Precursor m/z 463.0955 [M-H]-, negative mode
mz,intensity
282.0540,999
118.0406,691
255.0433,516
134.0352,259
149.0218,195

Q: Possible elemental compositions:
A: C22H18Cl2N8 (-0.8 ppm), C14H27Cl2F4N2O4P (+1.3 ppm), C21H30Cl2O3S2 (+3.1 ppm), C13H16F3N10O4P (-3.9 ppm); 199 CHNOPSFCl formulas within 5 ppm
Q: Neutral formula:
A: C22H18Cl2N8
Q: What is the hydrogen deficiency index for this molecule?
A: 17
Q: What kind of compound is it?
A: Pyrimidines and pyrimidine derivatives
Q: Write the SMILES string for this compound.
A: Cc1cnc(-c2cnc(NCCNc3ccc(C#N)cn3)nc2-c2ccc(Cl)cc2Cl)[nH]1
Q: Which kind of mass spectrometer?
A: Orbitrap ID-X
Q: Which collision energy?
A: NCE 60%
